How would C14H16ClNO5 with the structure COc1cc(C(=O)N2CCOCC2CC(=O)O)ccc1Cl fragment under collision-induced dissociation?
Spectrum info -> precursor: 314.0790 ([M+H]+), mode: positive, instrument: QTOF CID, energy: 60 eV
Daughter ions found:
74.015 = 2.6% "C6H2+", 75.023 = 13.3% "C6H3+", 77.039 = 64.1% "C6H5+", 86.060 = 3.3% "C4H8NO+", 97.992 = 6.4% "C5H3Cl+", 111.000 = 81.6% "C6H4Cl+", 113.016 = 11.0% "C6H6Cl+", 125.987 = 100.0% "C6H3ClO+", 139.007 = 6.5%, 141.011 = 43.2% "C7H6ClO+", 169.005 = 28.1% "C8H6ClO2+", 169.017 = 6.1%
CCS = 170.2
